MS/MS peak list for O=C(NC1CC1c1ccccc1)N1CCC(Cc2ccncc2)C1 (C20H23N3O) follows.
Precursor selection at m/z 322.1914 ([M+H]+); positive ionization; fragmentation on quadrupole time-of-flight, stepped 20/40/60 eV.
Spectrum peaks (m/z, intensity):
91.055 56
92.050 31
93.058 32
106.065 27
115.055 28
117.058 130
117.071 56
118.066 216
120.045 34
130.066 246
131.073 210
132.081 88
144.081 168
146.097 356
161.108 20
189.103 999
206.129 27
218.130 50
322.192 234
CCS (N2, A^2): 168.9
